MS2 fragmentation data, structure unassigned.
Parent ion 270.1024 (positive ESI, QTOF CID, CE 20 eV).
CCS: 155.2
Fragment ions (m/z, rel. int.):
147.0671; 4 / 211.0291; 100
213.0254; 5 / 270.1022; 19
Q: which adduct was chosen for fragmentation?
[M+H]+
Neutral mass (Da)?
269.0946
Label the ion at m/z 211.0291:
C7H7N4O2S+
Deduce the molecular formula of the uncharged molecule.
C10H15N5O2S
Connectivity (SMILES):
CCN(C)S(=O)(=O)NCc1nnc2ccccn12
